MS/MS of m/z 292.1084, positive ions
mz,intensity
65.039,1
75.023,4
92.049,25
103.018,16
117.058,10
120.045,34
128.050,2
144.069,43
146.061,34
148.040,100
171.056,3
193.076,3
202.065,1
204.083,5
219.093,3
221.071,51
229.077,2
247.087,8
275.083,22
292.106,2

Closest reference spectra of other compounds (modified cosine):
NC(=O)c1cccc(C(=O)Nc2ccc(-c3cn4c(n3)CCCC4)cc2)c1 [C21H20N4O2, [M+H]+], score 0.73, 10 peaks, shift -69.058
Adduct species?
[M+H]+
Molecular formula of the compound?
C17H13N3O2
NEUTRAL_LOSSES:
H3N (ammonia) to 275.083
Proposed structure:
NC(=O)c1cccc(C(=O)Nc2cccc3ncccc23)c1
Proper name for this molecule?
N1-(quinolin-5-yl)benzene-1,3-dicarboxamide
Which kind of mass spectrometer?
Bruker timsTOF Pro 2
Which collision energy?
40 eV
CCS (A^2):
174.7
